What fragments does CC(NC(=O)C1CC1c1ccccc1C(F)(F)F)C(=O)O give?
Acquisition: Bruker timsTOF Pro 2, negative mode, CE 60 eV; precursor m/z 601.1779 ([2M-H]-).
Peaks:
Major [above 30% of base peak]	300.086 [C14H13F3NO3-]
Moderate [5-30%]	145.046 [C10H6F-]; 188.053; 256.096 [C13H13F3NO-]
Minor [below 5%]	68.996 [CF3-]; 88.039 [C3H6NO2-]
Ion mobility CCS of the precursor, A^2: 236.2
